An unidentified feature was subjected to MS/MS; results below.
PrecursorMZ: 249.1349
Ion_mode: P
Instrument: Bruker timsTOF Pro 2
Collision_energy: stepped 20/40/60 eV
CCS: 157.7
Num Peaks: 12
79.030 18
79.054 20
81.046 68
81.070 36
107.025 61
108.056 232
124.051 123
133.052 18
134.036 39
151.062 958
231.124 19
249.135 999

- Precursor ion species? [M+H]+
- Precursor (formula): C12H17N4O2+
- Peak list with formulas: 151.062 C6H7N4O+; 134.036 C6H4N3O+; 81.070 C6H9+
- Composition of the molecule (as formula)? C12H16N4O2
- RDBE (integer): 7
- Proposed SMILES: Cn1ncc2c(=O)n(CC3(O)CCCC3)cnc21
- Identified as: 5-[(1-hydroxycyclopentyl)methyl]-1-methyl-1H,4H,5H-pyrazolo[3,4-d]pyrimidin-4-one
